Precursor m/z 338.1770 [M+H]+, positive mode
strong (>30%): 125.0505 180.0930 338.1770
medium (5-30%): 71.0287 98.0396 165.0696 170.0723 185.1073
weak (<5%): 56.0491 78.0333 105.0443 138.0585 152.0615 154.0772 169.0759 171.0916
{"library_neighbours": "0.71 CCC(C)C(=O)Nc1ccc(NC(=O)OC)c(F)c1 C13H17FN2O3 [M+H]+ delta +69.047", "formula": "C19H20FN5", "fragments": "185.1073 C12H13N2+; 180.0930 C9H11FN3+; 152.0615 C7H7FN3+; 125.0505 C6H6FN2+; 56.0491 C3H6N+", "smiles": "CCc1ncnc(N2CC(n3c(C4CC4)nc4ccccc43)C2)c1F", "instrument": "Orbitrap ID-X", "collision_energy": "merged NCE 20/45/60"}
